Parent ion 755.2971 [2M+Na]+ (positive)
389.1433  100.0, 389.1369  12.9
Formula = C17H23FN4O2S
Instrument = Bruker timsTOF Pro 2
Collision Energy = 40 eV
